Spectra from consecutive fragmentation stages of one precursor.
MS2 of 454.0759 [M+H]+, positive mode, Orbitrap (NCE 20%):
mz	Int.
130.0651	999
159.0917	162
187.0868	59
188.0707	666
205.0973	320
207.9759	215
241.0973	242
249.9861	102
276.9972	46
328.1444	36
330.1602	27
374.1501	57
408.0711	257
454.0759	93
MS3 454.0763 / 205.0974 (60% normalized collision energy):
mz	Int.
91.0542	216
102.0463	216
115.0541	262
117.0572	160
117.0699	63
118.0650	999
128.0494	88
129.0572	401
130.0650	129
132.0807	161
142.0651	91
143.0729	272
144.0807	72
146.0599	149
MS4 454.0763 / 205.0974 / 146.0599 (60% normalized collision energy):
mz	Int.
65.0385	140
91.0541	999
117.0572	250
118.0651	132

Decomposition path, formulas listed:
C22H21BrN3O3+, minus C11H8BrNO gives C11H13N2O2+, minus C2H5NO gives C9H8NO+
MolecularFormula:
C22H20BrN3O3
Superclass/class:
Organic acids and derivatives > Carboxylic acids and derivatives
Structure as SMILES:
O=C(CCn1ccc2ccc(Br)cc21)NC(Cc1c[nH]c2ccccc12)C(=O)O
